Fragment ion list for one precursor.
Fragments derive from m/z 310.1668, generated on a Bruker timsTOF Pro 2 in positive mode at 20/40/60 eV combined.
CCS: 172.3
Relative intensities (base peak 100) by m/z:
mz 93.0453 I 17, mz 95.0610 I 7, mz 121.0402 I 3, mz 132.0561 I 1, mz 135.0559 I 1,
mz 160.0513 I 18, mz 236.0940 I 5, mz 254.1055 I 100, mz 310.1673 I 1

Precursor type [M+H]+; M(neutral) = 310.1668 - 1.0073 = 309.1595 Da.
We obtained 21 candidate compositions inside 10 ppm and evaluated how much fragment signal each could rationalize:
C17H19N5O +1.8 ppm, 100%
C14H20FN5O2 -1.9 ppm, 100%
C15H24N3O2P -3.5 ppm, 100%
Fragment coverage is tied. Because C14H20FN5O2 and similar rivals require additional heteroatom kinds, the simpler C17H19N5O is chosen (+1.8 ppm; RDBE 11).
Proposed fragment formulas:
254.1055 C13H12N5O+, loss of butene (C4H8)
236.0940 C13H10N5+, loss of C4H10O
160.0513 C8H6N3O+, loss of C9H14N2
95.0610 C5H7N2+, loss of C12H13N3O
93.0453 C5H5N2+, loss of C12H15N3O
Possible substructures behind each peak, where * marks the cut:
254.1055 *n1c(NC(=O)c2cnc(C)cn2)nc2ccccc21
160.0513 *C(=O)Nc1nc2ccccc2n1*
95.0610 *c1cnc(C)cn1
93.0453 *c1cnc(C)cn1
The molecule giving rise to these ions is Cc1cnc(C(=O)Nc2nc3ccccc3n2C(C)(C)C)cn1 (C17H19N5O).
